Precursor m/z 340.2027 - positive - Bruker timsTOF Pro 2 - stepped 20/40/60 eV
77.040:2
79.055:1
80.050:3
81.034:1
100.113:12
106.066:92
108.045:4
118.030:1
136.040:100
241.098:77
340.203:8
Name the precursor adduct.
[M+H]+
Formulas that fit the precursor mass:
C20H25N3O2 (+2.2 ppm), C19H30ClNO2 (-3.2 ppm), C12H30ClN7S (-5.2 ppm), C25H25N (-9.7 ppm); 29 CHNOPSFCl formulas within 10 ppm
Give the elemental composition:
C20H25N3O2
Fragment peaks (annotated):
241.098 C14H13N2O2+; 136.040 C7H6NO2+; 108.045 C6H6NO+; 106.066 C7H8N+; 100.113 C6H14N+
What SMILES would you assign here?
Cc1cc(=O)[nH]cc1C(=O)Nc1ccc(CN2CCCCCC2)cc1
